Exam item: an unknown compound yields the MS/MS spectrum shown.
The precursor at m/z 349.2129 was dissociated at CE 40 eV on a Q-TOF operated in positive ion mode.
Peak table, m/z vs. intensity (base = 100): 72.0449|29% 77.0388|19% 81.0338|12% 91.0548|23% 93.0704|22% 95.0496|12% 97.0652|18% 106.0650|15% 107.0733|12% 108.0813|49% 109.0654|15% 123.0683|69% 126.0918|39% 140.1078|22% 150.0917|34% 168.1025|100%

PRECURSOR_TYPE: [M+H]+
Formula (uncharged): C19H28N2O4
Which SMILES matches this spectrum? CCOC1CC(NC(=O)N2CCOC(c3ccc(C)o3)C2)C12CCC2
